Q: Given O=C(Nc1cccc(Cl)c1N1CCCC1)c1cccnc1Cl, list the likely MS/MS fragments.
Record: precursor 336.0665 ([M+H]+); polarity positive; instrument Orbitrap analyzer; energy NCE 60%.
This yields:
- Dominant (30-100%): 139.989
- Intermediate (5-30%): 126.010, 130.005, 111.994, 195.068
- Minor (0-5%): 153.021, 159.091, 191.037, 166.029, 193.052
